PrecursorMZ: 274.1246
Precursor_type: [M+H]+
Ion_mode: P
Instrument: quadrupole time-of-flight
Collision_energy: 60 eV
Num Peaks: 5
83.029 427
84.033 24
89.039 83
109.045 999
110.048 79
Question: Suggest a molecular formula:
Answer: C16H16FNO2
Question: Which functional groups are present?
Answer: amide, methoxy, benzene ring, aryl fluoride
Question: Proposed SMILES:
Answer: COCc1cccc(C(=O)NCc2ccc(F)cc2)c1
